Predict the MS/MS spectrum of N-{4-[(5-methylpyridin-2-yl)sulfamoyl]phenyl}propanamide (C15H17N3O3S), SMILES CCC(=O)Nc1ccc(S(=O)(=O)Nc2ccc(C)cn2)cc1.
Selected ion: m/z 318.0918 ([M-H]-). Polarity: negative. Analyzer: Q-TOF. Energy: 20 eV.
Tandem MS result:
intense, >30%: 148.077 [C9H10NO-]	254.130	318.092 [C15H16N3O3S-] | moderate, 5-30%: 163.087 | faint, <5%: 238.134
